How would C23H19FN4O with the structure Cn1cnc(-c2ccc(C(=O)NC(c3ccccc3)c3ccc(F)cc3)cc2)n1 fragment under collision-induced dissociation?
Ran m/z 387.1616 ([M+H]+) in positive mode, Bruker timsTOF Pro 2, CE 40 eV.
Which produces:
159.0800 (20), 165.0707 (337), 183.0613 (68, C13H8F+), 185.0774 (999, C13H10F+)
